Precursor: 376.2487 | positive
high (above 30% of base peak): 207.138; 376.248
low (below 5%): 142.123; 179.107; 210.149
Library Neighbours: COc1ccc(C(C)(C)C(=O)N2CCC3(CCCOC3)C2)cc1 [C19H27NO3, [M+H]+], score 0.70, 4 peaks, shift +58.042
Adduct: [M+H]+
Formula: C22H33NO4
Precursor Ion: C22H34NO4+
Name: 2-(3,4-diethoxyphenyl)-2-methyl-1-{7-oxa-2-azaspiro[4.5]decan-2-yl}propan-1-one
Smiles: CCOc1ccc(C(C)(C)C(=O)N2CCC3(CCCOC3)C2)cc1OCC
Instrument: Bruker timsTOF Pro 2
Collision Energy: 20 eV
Ccs: 195.0
